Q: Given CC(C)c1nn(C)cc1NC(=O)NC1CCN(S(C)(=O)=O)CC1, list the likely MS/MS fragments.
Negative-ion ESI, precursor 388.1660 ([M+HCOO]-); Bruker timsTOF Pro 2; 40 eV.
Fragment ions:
abundant [above 30% of base peak]: m/z 177.0706,78.9863,138.1035,203.0505
less abundant [5-30%]: m/z 93.9977,123.0805,177.0773,138.1090
Collision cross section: 196.2
